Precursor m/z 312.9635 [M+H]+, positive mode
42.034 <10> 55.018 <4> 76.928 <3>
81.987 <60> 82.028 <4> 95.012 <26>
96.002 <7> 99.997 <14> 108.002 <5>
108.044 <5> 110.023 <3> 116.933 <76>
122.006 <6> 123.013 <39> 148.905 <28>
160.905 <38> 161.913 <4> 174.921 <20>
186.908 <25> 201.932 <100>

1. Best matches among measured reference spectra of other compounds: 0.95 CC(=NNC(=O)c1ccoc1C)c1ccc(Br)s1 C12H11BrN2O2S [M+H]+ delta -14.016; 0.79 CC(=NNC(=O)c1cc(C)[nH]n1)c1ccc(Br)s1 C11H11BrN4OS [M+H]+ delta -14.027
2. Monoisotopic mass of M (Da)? 311.9568
3. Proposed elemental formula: C11H9BrN2O2S
4. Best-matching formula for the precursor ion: C11H10BrN2O2S+
5. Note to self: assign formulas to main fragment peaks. 201.932 C6H5BrNS+; 186.908 C5H2BrNS+; 160.905 C4H2BrS+; 123.013 C6H5NS+; 122.006 C6H4NS+; 95.012 C5H3O2+; 81.987 C4H2S+; 42.034 C2H4N+
6. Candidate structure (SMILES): CC(=NNC(=O)c1ccco1)c1ccc(Br)s1
7. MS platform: Orbitrap ID-X
8. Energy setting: NCE 60
